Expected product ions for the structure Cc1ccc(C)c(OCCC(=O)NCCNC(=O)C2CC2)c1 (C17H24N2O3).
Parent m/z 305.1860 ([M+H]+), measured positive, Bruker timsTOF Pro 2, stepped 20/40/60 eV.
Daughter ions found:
69.034	15	C4H5O+
97.077	14	C5H9N2+
98.061	26	C5H8NO+
105.070	28	C8H9+
112.076	100	C6H10NO+
129.103	22	C6H13N2O+
135.081	20	C9H11O+
177.092	12	C11H13O2+
219.150	57	C13H19N2O+
220.134	25	C13H18NO2+
237.160	14	C13H21N2O2+
305.187	19	C17H25N2O3+
